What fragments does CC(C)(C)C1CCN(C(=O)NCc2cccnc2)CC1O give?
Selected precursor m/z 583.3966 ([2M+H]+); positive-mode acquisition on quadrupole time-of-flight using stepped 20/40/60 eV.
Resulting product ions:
135.056 77 <C7H7N2O+>
140.144 212 <C9H18N+>
274.192 62 <C16H24N3O+>
292.203 999 <C16H26N3O2+>
